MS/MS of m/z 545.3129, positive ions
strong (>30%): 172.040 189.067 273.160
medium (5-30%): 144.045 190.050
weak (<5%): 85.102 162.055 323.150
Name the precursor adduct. [2M+H]+. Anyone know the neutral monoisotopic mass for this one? 272.1525. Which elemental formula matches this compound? C16H20N2O2. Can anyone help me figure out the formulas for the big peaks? 273.160 C16H21N2O2+; 189.067 C10H9N2O2+; 172.040 C10H6NO2+; 144.045 C9H6NO+. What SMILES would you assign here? CCC(C)(CC)NC(=O)c1cc2ccccc2c(=O)[nH]1. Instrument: Bruker timsTOF Pro 2. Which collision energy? 20/40/60 eV combined. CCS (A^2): 245.4.
